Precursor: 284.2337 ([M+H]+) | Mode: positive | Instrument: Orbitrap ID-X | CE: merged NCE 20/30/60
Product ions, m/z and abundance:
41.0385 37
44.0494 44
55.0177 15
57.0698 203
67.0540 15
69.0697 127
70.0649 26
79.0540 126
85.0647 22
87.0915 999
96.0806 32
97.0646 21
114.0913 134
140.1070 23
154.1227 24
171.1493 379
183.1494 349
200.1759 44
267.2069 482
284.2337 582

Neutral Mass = 283.2260
Fragments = 267.2069 C15H27N2O2+, 183.1494 C10H19N2O+, 171.1493 C9H19N2O+, 114.0913 C6H12NO+, 87.0915 C4H11N2+, 79.0540 C6H7+, 69.0697 C5H9+, 57.0698 C4H9+
Neutral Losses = H3N (ammonia) to 267.2069
Formula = C15H29N3O2
Smiles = CC(C)CC(=O)N1CCN(C(=O)CCCCCN)CC1
